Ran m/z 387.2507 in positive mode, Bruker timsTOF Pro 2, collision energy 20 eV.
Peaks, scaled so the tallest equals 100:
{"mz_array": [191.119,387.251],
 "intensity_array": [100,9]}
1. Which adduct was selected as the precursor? [M+H]+
2. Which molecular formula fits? C20H30N6O2
3. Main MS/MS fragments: 191.119 C11H15N2O+
4. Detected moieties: amide; pyridine; piperidine
5. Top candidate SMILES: CCCN(CC)c1ccc(C(=O)N2CCCC(c3nc(N(C)C)no3)C2)cn1
